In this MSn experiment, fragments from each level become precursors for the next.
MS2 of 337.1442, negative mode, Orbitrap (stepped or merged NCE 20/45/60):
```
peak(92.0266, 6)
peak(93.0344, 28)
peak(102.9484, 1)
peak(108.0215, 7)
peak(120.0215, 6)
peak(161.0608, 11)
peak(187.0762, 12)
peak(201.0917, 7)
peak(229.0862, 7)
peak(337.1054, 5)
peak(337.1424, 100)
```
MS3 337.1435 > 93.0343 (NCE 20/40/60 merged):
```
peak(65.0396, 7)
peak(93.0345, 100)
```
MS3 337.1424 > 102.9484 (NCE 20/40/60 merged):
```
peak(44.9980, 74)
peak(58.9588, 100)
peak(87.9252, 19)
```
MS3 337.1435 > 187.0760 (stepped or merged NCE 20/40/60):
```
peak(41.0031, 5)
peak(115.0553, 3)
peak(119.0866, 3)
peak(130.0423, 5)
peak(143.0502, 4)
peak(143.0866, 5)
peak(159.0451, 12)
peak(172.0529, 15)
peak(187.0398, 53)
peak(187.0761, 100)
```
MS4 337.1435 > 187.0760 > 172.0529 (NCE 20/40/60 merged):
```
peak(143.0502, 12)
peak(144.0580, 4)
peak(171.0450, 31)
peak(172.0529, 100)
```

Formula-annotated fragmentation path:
C21H21O4- -(C15H16O3)-> C6H5O-
C21H21O4- -(C9H10O2)-> C12H11O2- -(CH3)-> C11H8O2-
Adduct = [M-H]-
Formula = C21H22O4
Smiles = C=CC(C)(C)c1cc(C=CC(=O)c2ccc(OC)cc2)c(O)cc1O
